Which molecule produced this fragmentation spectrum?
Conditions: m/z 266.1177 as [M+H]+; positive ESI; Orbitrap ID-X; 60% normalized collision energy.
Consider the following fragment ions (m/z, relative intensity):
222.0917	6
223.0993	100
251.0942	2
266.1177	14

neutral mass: 265.1103
precursor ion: C17H16NO2+
fragments: 223.0993 C15H13NO+; 222.0917 C15H12NO+
formula: C17H15NO2
rdbe: 11
class: Quinolines and derivatives / Phenylquinolines
groups: phenol, methoxy, benzene ring, pyridine
smiles: c1(-c2ccc(O)c(C)c2)ccnc2cc(OC)ccc12
